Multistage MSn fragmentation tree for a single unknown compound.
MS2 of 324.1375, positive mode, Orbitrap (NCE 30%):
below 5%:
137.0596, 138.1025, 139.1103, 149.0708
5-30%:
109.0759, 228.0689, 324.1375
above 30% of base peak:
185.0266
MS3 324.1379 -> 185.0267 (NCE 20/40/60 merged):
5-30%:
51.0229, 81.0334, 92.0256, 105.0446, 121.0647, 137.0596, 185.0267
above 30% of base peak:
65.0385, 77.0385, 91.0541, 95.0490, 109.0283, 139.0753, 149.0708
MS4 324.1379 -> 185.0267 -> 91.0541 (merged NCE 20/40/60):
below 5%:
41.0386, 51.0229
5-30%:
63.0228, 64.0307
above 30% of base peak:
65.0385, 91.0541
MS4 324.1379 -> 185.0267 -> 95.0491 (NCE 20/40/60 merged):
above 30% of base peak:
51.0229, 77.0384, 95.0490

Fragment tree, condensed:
C15H22N3O3S+ -(C7H13N3)-> C8H9O3S+ -(CH2O3S)-> C7H7+
C15H22N3O3S+ -(C7H13N3)-> C8H9O3S+ -(C2H2O2S)-> C6H7O+
1. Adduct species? [M+H]+
2. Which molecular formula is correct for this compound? C15H21N3O3S
3. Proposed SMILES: CCn1cc(CN(C)S(=O)(=O)c2ccc(OCC)cc2)cn1
